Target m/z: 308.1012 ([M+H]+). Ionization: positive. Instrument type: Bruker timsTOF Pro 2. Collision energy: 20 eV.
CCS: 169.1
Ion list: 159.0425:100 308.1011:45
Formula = C15H12F3N3O
Smiles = Cc1nn(Cc2ccc(C(F)(F)F)cc2)c(=O)c(C#N)c1C
